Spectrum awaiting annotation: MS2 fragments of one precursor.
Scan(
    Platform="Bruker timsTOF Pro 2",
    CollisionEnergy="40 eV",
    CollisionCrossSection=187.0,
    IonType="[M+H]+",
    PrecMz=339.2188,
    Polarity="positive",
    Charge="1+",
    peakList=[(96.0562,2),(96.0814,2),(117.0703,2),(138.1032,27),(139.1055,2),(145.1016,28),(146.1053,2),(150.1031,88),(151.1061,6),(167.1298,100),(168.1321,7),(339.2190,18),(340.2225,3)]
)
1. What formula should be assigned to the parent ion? C20H27N4O+
2. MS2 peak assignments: 167.1298 C8H15N4+, 150.1031 C8H12N3+, 145.1016 C11H13+
3. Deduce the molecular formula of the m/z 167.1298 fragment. C8H15N4+
4. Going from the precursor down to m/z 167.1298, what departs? C12H12O
5. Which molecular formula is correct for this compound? C20H26N4O
6. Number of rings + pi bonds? 10
7. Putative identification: 2-(5,6,7,8-tetrahydronaphthalen-2-yl)-N-({5H,6H,7H,8H,9H-[1,2,4]triazolo[4,3-a]azepin-3-yl}methyl)acetamide
8. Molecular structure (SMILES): O=C(Cc1ccc2c(c1)CCCC2)NCc1nnc2n1CCCCC2
